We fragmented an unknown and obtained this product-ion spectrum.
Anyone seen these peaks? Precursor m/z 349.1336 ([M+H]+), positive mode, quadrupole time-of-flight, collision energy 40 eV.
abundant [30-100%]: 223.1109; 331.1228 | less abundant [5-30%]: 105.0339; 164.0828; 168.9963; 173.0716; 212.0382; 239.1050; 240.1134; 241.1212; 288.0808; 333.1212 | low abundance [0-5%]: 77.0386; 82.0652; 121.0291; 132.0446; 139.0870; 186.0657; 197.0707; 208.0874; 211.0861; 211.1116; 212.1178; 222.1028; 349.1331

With [M+H]+ as the ion type, we get M = 349.1336 - 1.0073 = 348.1263.
formula_candidates=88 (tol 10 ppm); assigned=C16H20N4O3S; error=+2.0 ppm; rdbe=9
MS2 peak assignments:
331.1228 C16H19N4O2S+, loss of water (H2O)
240.1134 C14H14N3O+, loss of C2H7NO2S
212.0382 C9H10NO3S+, loss of C7H11N3
168.9963 C7H5O3S+, loss of C9H16N4
164.0828 C8H10N3O+, loss of C8H11NO2S
Taken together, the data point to CN(C)S(=O)(=O)c1cccc(C(=O)Nc2cc(C3CC3)n(C)n2)c1 (C16H20N4O3S).
